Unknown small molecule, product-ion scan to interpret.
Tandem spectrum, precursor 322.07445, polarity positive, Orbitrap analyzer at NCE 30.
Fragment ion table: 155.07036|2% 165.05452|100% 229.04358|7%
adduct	[M+H]+
formula	C15H15NO5S
name	methyl 3-[(3,4-dimethoxybenzoyl)amino]-2-thiophenecarboxylate
smiles	COC(=O)c1sccc1NC(=O)c1ccc(OC)c(OC)c1
